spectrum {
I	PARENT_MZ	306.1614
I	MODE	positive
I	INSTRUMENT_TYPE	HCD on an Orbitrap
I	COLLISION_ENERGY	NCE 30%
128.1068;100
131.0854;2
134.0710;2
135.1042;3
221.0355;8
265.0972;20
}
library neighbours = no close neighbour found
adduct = [M+H]+
formula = C16H20FN3O2
fragments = 128.1068 C7H14NO+
smiles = C1CN(C(C)c2nc(-c3ccc(F)c(C)c3)no2)CC(C)O1
